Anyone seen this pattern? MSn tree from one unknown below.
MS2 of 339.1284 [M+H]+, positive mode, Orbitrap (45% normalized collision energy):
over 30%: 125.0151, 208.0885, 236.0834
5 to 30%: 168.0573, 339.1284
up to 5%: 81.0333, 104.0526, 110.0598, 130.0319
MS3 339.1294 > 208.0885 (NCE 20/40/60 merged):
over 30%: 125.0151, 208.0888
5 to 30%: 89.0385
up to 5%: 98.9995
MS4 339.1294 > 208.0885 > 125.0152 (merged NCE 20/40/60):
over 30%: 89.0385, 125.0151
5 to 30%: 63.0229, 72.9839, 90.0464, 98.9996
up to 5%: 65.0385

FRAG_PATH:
C17H24ClN2OS+ -(C5H9NOS)-> C12H15ClN+ -(C5H9N)-> C7H6Cl+
Formula: C17H23ClN2OS
Smiles: O=C(C1CCCN(Cc2ccccc2Cl)C1)N1CCSCC1
